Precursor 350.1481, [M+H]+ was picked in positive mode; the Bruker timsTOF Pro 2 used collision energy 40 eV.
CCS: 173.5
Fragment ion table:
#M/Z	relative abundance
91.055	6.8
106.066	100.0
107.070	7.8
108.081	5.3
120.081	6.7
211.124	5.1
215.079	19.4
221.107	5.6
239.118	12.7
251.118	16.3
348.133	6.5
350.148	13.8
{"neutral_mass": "349.1402", "fragments": "251.118 C16H15N2O+, 239.118 C15H15N2O+, 215.079 C10H10F3N2+, 120.081 C8H10N+, 91.055 C7H7+", "formula": "C18H18F3N3O", "smiles": "O=C(CCc1ccncc1)Nc1cccc2c1CN(CC(F)(F)F)C2"}
